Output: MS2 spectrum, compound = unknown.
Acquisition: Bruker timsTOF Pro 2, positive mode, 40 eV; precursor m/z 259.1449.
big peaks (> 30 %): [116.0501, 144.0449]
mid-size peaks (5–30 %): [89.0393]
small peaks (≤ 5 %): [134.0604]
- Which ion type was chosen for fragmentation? [M+H]+
- From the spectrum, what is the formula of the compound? C15H18N2O2
- Proposed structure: CC1COCCN(C(=O)c2cccc3[nH]ccc23)C1
